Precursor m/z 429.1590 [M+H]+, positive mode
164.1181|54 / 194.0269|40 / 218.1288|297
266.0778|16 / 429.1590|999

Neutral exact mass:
428.1518
State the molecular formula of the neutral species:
C21H24N4O4S
Substructures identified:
amide, lactam, sulfone, benzene ring, pyridine, piperazine
Any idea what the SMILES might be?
C1CN(c2ccccn2)CCN1C(=O)CCS(=O)(=O)c1ccc2c(c1)CC(=O)N2C
Compound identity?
1-METHYL-5-{3-OXO-3-[4-(PYRIDIN-2-YL)PIPERAZIN-1-YL]PROPANESULFONYL}-2,3-DIHYDRO-1H-INDOL-2-ONE
Which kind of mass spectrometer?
Orbitrap ID-X
CE:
NCE 20
